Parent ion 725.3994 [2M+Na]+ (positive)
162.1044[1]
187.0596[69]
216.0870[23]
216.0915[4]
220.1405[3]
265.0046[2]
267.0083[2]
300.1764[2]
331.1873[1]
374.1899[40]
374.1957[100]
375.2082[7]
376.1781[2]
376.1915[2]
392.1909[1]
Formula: C20H25N5O
Fragments: 374.1957 C20H25N5NaO+, 216.0870 C10H10N5O+, 187.0596 C7H8N4NaO+
Smiles: O=C(NCc1nnc2n1CCC2)N1CC2CCCCC21c1ccccc1
Name: 6-phenyl-N-({5H,6H,7H-pyrrolo[2,1-c][1,2,4]triazol-3-yl}methyl)-7-azabicyclo[4.2.0]octane-7-carboxamide
Instrument: Bruker timsTOF Pro 2
Collision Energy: 60 eV
Ccs: 269.1
